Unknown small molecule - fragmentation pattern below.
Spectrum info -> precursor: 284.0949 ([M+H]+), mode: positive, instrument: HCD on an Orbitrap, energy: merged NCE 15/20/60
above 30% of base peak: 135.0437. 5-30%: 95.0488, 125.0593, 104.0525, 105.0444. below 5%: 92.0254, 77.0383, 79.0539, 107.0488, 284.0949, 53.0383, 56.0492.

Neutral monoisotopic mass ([M+H]+): 284.0949 - 1.0073 = 283.0876 Da
Taking C13H17NO4S from the 13 candidates at 5 ppm (-0.7 ppm error, RDBE 6).
Major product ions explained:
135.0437 C8H7O2+, loss of C5H11NO2S; methylenedioxybenzyl or methoxybenzoyl
104.0525 C4H10NS+, loss of C9H8O4
95.0488 C6H7O+, loss of C7H11NO3S
92.0254 C6H4O+, loss of C7H14NO3S
77.0383 C6H5+, loss of C7H13NO4S; phenyl
Substructures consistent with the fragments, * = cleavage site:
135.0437 *C(=O)c1ccc(OC)cc1
104.0525 *NC(*)CCSC
95.0488 *Oc1ccc(*)cc1
92.0254 *Oc1ccc(*)cc1
Note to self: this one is C(=O)(O)C(CCSC)NC(=O)c1ccc(OC)cc1, C13H17NO4S.
